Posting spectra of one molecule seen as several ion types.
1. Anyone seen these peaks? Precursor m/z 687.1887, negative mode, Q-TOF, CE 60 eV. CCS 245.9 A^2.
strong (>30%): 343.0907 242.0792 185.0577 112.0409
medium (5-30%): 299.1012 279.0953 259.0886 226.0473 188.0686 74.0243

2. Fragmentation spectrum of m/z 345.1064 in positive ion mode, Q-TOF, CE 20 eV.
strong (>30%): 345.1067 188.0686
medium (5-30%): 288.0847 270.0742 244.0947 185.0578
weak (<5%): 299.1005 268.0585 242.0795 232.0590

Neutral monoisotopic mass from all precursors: 344.0980 from 687.1887 as [2M-H]-; 344.0991 from 345.1064 as [M+H]+.
Elemental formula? C15H15F3N2O4. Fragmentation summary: from the [2M-H]- precursor, 343.0907 C15H14F3N2O4-; 299.1012 C14H14F3N2O2-; 279.0953 C14H13F2N2O2-; 112.0409 C5H6NO2-; 74.0243 C2H4NO2-. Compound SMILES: CN1C(=O)CC(C(=O)NCC(=O)O)C1c1ccc(C(F)(F)F)cc1.
